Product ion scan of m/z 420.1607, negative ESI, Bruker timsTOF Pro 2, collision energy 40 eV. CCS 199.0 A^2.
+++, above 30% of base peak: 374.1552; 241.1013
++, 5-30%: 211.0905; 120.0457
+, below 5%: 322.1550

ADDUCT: [M+HCOO]-
FRAGMENTS: 374.1552 C19H24N3O3S-; 241.1013 C11H17N2O2S-; 120.0457 C7H6NO-
NEUTRAL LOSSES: CH2O2 (formic acid from the adduct) to 374.1552
FORMULA: C19H25N3O3S
SMILES: CN(Cc1csc(CNC(=O)c2ccccc2)n1)C1(CO)CCOCC1
NAME: N-{[4-({[4-(hydroxymethyl)oxan-4-yl](methyl)amino}methyl)-1,3-thiazol-2-yl]methyl}benzamide
